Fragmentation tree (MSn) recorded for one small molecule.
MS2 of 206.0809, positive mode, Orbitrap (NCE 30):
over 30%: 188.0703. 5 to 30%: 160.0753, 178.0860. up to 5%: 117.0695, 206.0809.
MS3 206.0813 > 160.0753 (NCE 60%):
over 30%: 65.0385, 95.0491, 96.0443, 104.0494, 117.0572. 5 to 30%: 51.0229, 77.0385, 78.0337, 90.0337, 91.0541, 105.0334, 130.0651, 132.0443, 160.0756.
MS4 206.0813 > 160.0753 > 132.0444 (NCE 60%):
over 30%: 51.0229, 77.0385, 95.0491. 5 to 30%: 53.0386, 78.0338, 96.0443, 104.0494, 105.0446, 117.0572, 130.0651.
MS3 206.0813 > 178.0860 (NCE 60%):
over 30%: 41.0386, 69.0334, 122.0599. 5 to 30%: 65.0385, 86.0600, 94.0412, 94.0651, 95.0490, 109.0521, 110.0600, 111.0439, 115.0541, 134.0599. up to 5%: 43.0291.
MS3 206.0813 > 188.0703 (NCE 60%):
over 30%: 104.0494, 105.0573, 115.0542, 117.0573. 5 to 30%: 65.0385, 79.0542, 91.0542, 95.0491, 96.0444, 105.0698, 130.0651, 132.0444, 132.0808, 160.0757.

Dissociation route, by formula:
C11H12NO3+ -(CH2O2)-> C10H10NO+ -(C2H4)-> C8H6NO+
C11H12NO3+ -(CO)-> C10H12NO2+
C11H12NO3+ -(H2O)-> C11H10NO2+
- Name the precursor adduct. [M+H]+
- Anyone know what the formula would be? C11H11NO3
- Putative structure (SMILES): O=C(O)c1cccc(N2CCCC2=O)c1
